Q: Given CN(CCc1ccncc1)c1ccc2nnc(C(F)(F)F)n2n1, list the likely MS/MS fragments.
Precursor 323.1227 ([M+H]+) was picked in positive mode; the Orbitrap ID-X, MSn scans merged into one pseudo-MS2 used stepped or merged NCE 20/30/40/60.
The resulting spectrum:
Large at m/z 106.0650 [C7H8N+].
Medium at m/z 51.0229 / 77.0385 [C6H5+] / 79.0542 / 95.0491 / 96.0444 / 230.0649 [C8H7F3N5+] / 323.1229 [C14H14F3N6+].
Small at m/z 53.0386 / 78.0338 [C5H4N+] / 79.0416 / 80.0494 [C5H6N+].
